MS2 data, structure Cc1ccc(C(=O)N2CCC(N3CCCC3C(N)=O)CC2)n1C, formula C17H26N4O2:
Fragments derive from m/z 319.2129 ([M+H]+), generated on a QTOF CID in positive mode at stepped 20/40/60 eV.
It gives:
67.0544|0.02 (C5H7+)
94.0653|0.07 (C6H8N+)
108.0810|0.06 (C7H10N+)
110.0969|0.07 (C7H12N+)
122.0606|1.00 (C7H8NO+)
196.1451|0.06 (C10H18N3O+)
274.1912|0.02 (C16H24N3O+)
319.2131|0.17 (C17H27N4O2+)
